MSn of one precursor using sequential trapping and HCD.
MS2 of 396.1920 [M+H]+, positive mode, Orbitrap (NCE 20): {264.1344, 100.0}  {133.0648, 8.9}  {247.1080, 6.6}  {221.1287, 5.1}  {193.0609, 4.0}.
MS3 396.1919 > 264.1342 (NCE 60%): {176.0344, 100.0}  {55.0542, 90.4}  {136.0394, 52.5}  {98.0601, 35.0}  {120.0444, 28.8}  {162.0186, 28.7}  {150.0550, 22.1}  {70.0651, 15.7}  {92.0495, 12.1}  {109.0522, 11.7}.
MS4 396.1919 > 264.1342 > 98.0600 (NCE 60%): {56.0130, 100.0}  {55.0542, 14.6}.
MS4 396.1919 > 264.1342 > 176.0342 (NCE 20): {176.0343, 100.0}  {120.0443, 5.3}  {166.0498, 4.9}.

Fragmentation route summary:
C22H26N3O4+ -(C9H8O)-> C13H18N3O3+ -(C8H10N2O2)-> C5H8NO+
C22H26N3O4+ -(C9H8O)-> C13H18N3O3+ -(C4H12N2)-> C9H6NO3+
1. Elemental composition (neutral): C22H25N3O4
2. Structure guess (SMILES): O(C)c1ccc(C(=O)N2CCCC2)cc1NC(=O)NC1c2ccccc2CC1O
